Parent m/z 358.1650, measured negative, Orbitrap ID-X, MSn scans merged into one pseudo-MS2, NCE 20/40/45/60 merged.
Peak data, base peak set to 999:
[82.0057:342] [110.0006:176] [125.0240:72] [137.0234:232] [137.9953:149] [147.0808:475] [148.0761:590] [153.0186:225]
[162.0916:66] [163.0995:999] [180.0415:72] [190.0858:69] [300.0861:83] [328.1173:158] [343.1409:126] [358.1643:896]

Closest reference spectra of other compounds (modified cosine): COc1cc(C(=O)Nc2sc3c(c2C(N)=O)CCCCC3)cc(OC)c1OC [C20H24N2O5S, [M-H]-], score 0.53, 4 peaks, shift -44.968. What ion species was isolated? [M-H]-. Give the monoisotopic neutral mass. 359.1733. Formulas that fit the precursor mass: C15H26ClN5O3 (-0.4 ppm), C21H26FNOS (+1.0 ppm), C20H25NO5 (-2.8 ppm); 27 CHNOPSFCl formulas within 5 ppm. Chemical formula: C20H25NO5. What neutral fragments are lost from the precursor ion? CH3 (a methyl radical) to 343.1409. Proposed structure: c1c(C(=O)Nc2cc(C)c(O)cc2C(C)C)cc(OC)c(OC)c1OC.
